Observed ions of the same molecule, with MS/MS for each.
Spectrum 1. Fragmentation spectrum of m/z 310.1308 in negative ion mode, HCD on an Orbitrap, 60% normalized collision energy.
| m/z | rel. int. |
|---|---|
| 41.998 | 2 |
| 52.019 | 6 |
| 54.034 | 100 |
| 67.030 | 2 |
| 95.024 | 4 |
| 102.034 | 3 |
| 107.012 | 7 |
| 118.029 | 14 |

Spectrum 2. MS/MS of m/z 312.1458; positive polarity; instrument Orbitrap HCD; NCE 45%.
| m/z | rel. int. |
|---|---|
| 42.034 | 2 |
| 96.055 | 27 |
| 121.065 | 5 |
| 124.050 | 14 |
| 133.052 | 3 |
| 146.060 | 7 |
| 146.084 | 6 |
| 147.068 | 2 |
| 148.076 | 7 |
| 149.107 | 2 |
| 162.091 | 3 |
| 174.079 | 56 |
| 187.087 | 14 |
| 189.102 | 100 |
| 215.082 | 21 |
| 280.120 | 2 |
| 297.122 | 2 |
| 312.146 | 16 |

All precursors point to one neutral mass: 311.1381 from 310.1308 as [M-H]-, 311.1385 from 312.1458 as [M+H]+.
Candidate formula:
C16H17N5O2
Product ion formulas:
from the [M+H]+ precursor, 215.082 C12H11N2O2+; 189.102 C11H13N2O+; 187.087 C11H11N2O+; 174.079 C10H10N2O+; 96.055 C4H6N3+
Canonical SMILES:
COc1ccc(-c2cc(C(=O)Nc3cnn(C)c3)n(C)n2)cc1
